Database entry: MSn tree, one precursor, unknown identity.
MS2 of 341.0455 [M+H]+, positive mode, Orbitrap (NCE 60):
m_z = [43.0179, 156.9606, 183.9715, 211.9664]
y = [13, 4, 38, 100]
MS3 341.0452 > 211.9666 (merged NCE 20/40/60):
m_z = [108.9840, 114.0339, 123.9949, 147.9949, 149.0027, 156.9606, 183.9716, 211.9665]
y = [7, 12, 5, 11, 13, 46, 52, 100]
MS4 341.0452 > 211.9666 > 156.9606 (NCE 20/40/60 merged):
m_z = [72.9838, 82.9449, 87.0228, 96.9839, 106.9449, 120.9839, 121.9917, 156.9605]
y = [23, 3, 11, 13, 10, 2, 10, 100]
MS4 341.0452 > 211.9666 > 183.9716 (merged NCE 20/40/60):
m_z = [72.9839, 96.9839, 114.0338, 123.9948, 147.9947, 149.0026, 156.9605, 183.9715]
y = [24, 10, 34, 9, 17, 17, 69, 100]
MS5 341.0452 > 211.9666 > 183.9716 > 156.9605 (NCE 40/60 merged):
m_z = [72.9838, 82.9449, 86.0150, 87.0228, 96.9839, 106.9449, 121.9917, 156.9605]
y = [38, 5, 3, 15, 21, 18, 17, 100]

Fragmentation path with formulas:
C15H15Cl2N2O3+ -(C6H11NO2)-> C9H4Cl2NO+ -(C2HNO)-> C7H3Cl2+
C15H15Cl2N2O3+ -(C6H11NO2)-> C9H4Cl2NO+ -(CO)-> C8H4Cl2N+ -(CHN)-> C7H3Cl2+
formula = C15H14Cl2N2O3
smiles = Cc1onc(-c2c(Cl)cccc2Cl)c1C(=O)N1CCOCC1
